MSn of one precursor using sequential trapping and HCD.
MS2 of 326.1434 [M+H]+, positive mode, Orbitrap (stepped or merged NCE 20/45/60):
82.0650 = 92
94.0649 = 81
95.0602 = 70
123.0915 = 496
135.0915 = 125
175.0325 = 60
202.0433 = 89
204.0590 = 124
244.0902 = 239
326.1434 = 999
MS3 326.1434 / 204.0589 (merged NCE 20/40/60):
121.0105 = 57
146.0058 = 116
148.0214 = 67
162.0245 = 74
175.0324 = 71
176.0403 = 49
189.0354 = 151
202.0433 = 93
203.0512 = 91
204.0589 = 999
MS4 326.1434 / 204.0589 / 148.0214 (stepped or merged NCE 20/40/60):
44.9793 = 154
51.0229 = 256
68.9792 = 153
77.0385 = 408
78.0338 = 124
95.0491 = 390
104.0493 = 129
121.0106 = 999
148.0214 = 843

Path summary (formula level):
C17H20N5S+, minus C7H10N2 gives C10H10N3S+, minus C2H4N2 gives C8H6NS+
{"formula": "C17H19N5S", "smiles": "N1(c2ncnc3sc4c(c23)CCC4)CC(Cn2ccnc2C)C1"}
